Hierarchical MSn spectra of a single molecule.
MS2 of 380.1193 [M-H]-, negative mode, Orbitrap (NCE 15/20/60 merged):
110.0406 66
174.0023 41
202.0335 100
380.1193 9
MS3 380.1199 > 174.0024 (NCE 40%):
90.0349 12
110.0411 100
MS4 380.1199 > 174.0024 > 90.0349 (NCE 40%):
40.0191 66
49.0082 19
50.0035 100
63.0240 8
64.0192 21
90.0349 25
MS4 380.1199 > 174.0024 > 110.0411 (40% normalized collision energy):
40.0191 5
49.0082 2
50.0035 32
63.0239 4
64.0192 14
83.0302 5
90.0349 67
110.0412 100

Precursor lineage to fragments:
C16H19FN5O3S- -(C7H15FN4O2)-> C9H4NOS- -(C3OS)-> C6H4N-
Elemental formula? C16H20FN5O3S. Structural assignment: CCS(=O)(=O)c1cc(F)ccc1NC(=O)NC1CCCn2nc(C)nc21.
